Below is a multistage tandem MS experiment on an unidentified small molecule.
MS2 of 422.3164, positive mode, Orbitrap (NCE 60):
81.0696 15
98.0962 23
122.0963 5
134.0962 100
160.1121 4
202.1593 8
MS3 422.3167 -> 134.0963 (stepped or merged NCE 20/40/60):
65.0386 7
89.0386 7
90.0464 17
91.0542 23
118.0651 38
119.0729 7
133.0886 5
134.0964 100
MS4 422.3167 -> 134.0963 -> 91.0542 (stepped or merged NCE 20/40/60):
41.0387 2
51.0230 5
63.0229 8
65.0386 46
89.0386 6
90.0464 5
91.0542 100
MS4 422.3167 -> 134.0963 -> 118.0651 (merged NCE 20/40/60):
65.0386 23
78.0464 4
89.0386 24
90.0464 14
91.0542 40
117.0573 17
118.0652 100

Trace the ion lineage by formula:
C27H40N3O+ -(C18H28N2O)-> C9H12N+ -(C2H5N)-> C7H7+
C27H40N3O+ -(C18H28N2O)-> C9H12N+ -(CH4)-> C8H8N+
Precursor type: [M+H]+. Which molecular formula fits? C27H39N3O. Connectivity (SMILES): c1(NC(=O)NCC2(c3ccc(N(C)C)cc3)CCCC2)c(C(C)C)cccc1C(C)C. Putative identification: Nevanimibe.
